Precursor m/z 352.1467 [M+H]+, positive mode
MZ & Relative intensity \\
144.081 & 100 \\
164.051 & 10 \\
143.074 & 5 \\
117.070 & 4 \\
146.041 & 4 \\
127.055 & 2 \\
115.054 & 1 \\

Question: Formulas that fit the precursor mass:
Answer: C17H19F2N3O3 (-0.1 ppm), C20H18FN3O2 (+3.2 ppm), C14H23ClFN3O4 (+9.4 ppm); 65 CHNOPSFCl formulas within 10 ppm
Question: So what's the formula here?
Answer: C20H18FN3O2
Question: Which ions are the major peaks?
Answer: 164.051 C9H7FNO+, 146.041 C9H5FN+, 144.081 C10H10N+
Question: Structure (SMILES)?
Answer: O=C1CC(C(=O)NCCc2c[nH]c3ccccc23)c2ccc(F)cc2N1
Question: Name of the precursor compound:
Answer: 7-fluoro-N-[2-(1H-indol-3-yl)ethyl]-2-oxo-1,2,3,4-tetrahydroquinoline-4-carboxamide
Question: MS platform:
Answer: Bruker timsTOF Pro 2
Question: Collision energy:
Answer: 40 eV
Question: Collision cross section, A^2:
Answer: 175.3
